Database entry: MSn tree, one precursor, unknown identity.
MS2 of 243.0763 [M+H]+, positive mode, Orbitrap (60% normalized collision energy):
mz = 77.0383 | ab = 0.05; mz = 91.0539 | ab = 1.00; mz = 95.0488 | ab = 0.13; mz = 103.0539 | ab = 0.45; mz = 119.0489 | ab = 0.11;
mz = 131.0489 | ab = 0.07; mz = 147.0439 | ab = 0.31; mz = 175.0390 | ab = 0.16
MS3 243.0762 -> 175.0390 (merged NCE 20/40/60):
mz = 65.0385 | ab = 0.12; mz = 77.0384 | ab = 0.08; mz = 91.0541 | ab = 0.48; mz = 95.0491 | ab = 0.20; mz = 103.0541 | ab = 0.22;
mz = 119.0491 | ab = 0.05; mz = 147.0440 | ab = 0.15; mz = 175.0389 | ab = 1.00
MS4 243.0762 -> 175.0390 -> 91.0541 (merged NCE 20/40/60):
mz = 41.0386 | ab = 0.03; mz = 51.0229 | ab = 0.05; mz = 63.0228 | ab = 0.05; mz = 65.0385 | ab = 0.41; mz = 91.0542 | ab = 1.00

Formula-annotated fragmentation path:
C13H11N2O3+ -(C3H4N2)-> C10H7O3+ -(C3O3)-> C7H7+
1. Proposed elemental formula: C13H10N2O3
2. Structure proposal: OC(=O)c1oc2ccccc2c1Cn1cccn1
